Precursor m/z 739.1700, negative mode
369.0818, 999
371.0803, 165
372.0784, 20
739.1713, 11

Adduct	[2M-H]-
Neutral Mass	370.0884
Formula	C20H16ClFN2O2
Precursor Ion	C40H31Cl2F2N4O4-
Instrument	Bruker timsTOF Pro 2
Collision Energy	20 eV
Ccs	269.9
